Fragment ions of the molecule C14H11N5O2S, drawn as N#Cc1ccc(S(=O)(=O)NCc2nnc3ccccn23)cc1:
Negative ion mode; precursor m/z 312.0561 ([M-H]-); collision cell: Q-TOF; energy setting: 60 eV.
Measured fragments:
64.972 3
67.030 8
91.032 85
102.036 33
118.030 44
118.041 100
Ion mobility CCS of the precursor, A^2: 168.9
